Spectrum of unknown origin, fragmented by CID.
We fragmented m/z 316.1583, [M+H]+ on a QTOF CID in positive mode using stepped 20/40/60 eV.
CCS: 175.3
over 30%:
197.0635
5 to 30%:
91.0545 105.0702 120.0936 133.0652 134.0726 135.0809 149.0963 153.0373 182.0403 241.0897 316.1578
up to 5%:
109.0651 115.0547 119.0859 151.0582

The [M+H]+ assignment implies a neutral mass of 316.1583 - 1.0073 = 315.1510 Da.
Note: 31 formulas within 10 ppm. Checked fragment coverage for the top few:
C13H19F2N5O2 +1.1 ppm, 88%
C15H25NO4S +1.9 ppm, 98%
C16H18FN5O +4.7 ppm, 96%
Both C15H25NO4S and C16H18FN5O account for the product ions equally. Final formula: C15H25NO4S (+1.9 ppm, RDBE 4).
The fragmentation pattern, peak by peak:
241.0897 C12H17O3S+, loss of C3H9NO
197.0635 C10H13O2S+, loss of C5H13NO2
182.0403 C9H10O2S+, loss of C6H16NO2
135.0809 C9H11O+, loss of C6H15NO3S
134.0726 C9H10O+, loss of C6H16NO3S
133.0652 C9H9O+, loss of C6H17NO3S
120.0936 C9H12+, loss of C6H14NO4S
105.0702 C8H9+, loss of C7H17NO4S
91.0545 C7H7+, loss of C8H19NO4S; benzyl/tropylium
Likely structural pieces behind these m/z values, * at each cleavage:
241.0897 *S(=O)(=O)c1cc(C(C)C)c(C)cc1OCC
197.0635 *c1cc(C)c(C(C)C)cc1S(*)(=O)=O
135.0809 *c1cc(*)c(OCC)cc1C
134.0726 *c1cc(*)c(OCC)cc1C
Annotation: Cc1cc(OCC)c(S(=O)(=O)NCCCO)cc1C(C)C, C15H25NO4S
